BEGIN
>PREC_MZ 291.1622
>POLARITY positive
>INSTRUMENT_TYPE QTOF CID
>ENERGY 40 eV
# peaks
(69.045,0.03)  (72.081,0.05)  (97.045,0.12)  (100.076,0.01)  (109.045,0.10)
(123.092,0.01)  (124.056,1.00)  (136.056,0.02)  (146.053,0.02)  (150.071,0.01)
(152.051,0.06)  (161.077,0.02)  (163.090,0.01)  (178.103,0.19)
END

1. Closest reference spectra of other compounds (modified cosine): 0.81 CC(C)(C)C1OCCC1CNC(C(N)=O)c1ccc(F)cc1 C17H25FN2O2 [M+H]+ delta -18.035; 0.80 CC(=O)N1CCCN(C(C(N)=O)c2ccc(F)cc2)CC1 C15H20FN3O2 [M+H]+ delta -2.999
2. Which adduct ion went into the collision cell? [M+H]+
3. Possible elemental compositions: C14H26O4S (-0.9 ppm), C15H19FN4O (+2.2 ppm), C9H21F3N4O3 (-5.7 ppm), C10H22N6O2S (+8.4 ppm); 17 CHNOPSFCl formulas within 10 ppm
4. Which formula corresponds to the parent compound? C15H19FN4O
5. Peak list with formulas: 178.103 C11H13FN+, 152.051 C8H7FNO+, 124.056 C7H7FN+, 109.045 C7H6F+, 97.045 C6H6F+
6. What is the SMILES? CC(NC(C(N)=O)c1ccc(F)cc1)C(C)n1cccn1
